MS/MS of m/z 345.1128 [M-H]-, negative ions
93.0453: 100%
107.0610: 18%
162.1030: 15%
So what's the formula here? C17H19ClN4O2
Composition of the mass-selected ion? C17H18ClN4O2-
Identify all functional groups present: methoxy; urea; benzene ring; pyridine; piperazine; aryl chloride
In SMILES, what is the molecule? COc1cc(NC(=O)N2CCN(c3ccncc3)CC2)ccc1Cl
MS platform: Orbitrap ID-X
CE: NCE 60%
